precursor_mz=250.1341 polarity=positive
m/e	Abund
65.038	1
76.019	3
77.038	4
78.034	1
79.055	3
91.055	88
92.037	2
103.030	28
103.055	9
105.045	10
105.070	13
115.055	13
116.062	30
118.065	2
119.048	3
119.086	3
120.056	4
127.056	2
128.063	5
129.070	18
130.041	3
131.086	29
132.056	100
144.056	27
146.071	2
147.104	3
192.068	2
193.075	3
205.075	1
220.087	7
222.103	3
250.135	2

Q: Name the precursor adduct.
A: [M+H]+
Q: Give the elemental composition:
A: C16H15N3
Q: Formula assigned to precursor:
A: C16H16N3+
Q: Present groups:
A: nitrile, benzene ring, pyridine
Q: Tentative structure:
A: CC1c2ccccc2CCN1c1cccc(C#N)n1
Q: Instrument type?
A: Bruker timsTOF Pro 2
Q: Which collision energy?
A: 40 eV
Q: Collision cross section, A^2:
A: 160.5
